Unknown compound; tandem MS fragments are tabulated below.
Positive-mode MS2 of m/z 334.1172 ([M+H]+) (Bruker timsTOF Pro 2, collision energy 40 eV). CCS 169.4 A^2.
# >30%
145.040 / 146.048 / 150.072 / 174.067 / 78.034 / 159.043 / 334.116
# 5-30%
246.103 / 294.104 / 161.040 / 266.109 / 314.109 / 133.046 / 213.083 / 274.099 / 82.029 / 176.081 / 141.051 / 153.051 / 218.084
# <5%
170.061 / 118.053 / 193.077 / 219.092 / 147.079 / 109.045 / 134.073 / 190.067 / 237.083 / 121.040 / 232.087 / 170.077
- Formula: C17H14F3N3O
- Tentative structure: c1ccc(C(F)(F)F)c(CN(C)c2cc(=O)n3ccccc3n2)c1
